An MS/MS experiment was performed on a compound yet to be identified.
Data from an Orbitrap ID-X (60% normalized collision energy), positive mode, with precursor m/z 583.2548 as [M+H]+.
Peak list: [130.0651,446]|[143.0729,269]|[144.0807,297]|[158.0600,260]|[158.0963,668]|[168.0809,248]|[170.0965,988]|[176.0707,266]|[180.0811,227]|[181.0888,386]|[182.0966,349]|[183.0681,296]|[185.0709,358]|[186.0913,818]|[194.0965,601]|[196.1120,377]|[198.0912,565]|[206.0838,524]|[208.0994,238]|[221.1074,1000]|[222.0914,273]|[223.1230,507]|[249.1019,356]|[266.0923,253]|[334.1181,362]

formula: C33H34N4O6
name: Okaramine D
smiles: COC1C2(O)C(=O)N3C=CC(C)(C)c4[nH]c5ccccc5c4C=C3C(=O)N2C23C(CO)C(C)(C)N2c2ccccc2C13O
reported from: Penicillium simplicissimum
